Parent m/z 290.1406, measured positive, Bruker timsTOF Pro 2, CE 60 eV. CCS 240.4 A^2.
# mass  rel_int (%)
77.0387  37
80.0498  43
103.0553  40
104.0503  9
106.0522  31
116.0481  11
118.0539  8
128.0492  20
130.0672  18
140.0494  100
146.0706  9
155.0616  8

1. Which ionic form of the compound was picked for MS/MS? [M+H]+
2. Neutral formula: C17H15N5
3. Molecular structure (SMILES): c1ccc(-c2n[nH]cc2CNc2ccc3[nH]ncc3c2)cc1
